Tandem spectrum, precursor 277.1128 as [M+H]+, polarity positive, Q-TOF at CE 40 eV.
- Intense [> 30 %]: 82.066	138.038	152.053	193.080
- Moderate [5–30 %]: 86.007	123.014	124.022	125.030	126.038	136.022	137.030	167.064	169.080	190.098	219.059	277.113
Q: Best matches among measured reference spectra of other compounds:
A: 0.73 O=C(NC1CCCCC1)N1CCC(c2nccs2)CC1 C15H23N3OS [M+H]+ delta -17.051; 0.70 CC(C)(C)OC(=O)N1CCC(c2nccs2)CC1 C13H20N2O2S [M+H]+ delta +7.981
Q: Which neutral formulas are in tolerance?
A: C8H11F3N8 (-1.3 ppm), C10H14F6N2 (-2.2 ppm), C13H16N4OS (+3.8 ppm), C12H18ClFN2O2 (+5.2 ppm); 26 CHNOPSFCl formulas within 10 ppm
Q: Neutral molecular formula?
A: C13H16N4OS
Q: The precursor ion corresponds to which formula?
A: C13H17N4OS+
Q: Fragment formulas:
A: 167.064 C8H11N2S+, 152.053 C8H10NS+, 138.038 C7H8NS+, 86.007 C3H4NS+, 82.066 C5H8N+
Q: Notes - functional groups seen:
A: piperidine; thiazole; pyrimidine
Q: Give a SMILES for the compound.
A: Cc1nc(O)cc(N2CCC(c3nccs3)CC2)n1
